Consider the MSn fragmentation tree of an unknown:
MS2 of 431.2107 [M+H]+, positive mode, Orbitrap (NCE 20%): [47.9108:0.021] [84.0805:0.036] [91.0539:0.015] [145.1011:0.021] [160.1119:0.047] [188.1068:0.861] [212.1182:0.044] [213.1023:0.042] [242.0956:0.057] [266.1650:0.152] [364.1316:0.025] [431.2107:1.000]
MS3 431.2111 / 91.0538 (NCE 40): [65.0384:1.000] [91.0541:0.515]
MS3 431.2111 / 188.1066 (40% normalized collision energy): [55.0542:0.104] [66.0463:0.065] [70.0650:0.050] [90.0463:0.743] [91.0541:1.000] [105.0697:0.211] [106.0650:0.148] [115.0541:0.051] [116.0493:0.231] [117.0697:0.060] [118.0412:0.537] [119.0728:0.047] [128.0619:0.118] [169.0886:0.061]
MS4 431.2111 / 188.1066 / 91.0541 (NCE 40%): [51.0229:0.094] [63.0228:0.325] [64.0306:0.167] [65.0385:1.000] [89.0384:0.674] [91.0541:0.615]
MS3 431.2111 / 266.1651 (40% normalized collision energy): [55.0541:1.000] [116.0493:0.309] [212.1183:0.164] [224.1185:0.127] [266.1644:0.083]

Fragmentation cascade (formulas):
C22H31N4O3S+, minus C15H24N4O3S gives C7H7+
C22H31N4O3S+, minus C10H17N3O2S gives C12H14NO+, minus C5H7NO gives C7H7+
C22H31N4O3S+, minus C5H11NO3S gives C17H20N3+
Question: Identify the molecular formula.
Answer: C22H30N4O3S
Question: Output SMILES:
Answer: C1CCCN(S(=O)(=O)c2c(C)nn(Cc3ccc(C(=O)NCC4CC4)cc3)c2C)C1
Question: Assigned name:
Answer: N-(CYCLOPROPYLMETHYL)-4-{[3,5-DIMETHYL-4-(PIPERIDINE-1-SULFONYL)-1H-PYRAZOL-1-YL]METHYL}BENZAMIDE
